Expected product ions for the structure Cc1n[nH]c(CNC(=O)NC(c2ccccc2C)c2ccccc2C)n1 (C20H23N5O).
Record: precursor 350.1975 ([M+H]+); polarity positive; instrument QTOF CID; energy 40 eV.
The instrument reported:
96.0565 153 C4H6N3+
113.0830 117 C4H9N4+
153.0704 45
165.0707 365
167.0861 103
178.0783 22 C14H10+
179.0858 66 C14H11+
180.0941 999 C14H12+
193.1023 48 C15H13+
195.1174 974 C15H15+
Ion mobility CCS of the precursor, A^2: 271.3
